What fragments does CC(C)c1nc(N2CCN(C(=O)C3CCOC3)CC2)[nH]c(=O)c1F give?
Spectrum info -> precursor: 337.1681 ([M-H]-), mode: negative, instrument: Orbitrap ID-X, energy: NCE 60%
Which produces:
41.9983; 45 [CNO-] / 67.0300; 21 / 84.0453; 66 [C4H6NO-] / 114.0560; 70 [C5H8NO2-] / 170.0737; 8 [C7H9FN3O-] / 194.0736; 4 [C9H9FN3O-] / 196.0892; 100 [C9H11FN3O-] / 210.1051; 2 [C10H13FN3O-] / 222.1050; 21 [C11H13FN3O-] / 239.1317; 5 [C11H16FN4O-] / 337.1685; 2 [C16H22FN4O3-]
